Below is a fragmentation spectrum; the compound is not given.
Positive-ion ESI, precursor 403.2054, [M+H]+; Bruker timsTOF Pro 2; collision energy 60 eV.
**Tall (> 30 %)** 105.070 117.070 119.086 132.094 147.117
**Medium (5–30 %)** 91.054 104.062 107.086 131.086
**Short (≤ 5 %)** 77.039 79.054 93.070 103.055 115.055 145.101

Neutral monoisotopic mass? 402.1977. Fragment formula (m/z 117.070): C9H9+. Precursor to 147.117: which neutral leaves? C11H16N2O3S. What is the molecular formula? C22H30N2O3S. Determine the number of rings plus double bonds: 9. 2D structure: Cc1ccc(S(C)(=O)=O)cc1NC(=O)CN(C)Cc1ccc(C(C)(C)C)cc1.
